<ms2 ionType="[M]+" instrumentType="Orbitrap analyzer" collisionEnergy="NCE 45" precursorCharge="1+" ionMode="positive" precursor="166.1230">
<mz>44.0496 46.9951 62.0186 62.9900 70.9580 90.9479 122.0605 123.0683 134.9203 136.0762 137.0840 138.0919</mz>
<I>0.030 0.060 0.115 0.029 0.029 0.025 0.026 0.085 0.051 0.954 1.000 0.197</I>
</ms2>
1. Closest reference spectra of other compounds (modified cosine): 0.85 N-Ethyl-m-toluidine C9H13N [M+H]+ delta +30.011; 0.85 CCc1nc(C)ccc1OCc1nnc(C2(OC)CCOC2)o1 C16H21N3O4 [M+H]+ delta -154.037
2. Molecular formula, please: C10H16NO+
3. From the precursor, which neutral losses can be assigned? C2H4 (ethylene) to 138.0919
4. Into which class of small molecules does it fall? Benzenoids > Benzene and substituted derivatives > Aniline and substituted anilines
5. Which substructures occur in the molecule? phenol; quaternary ammonium; benzene ring
6. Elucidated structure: CC[N+](C)(C)c1cccc(O)c1
7. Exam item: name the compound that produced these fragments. edrophonium
